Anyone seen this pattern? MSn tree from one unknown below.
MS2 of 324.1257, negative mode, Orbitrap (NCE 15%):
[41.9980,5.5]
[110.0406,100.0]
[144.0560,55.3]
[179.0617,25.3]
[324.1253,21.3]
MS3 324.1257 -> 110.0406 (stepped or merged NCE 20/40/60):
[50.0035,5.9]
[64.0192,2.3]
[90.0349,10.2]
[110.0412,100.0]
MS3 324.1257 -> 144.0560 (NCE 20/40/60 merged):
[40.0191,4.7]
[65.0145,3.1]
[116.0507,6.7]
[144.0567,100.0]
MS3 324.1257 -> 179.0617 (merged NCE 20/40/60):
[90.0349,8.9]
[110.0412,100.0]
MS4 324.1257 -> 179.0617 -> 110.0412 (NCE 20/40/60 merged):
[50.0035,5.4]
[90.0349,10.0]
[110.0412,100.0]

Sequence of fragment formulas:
C17H15FN5O- -(C11H10N4O)-> C6H5FN-
C17H15FN5O- -(C9H9FN2O)-> C8H6N3-
By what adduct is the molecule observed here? [M-H]-. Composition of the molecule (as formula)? C17H16FN5O. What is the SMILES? O=C(NCCn1ccc(-c2ccccn2)n1)Nc1ccc(F)cc1.
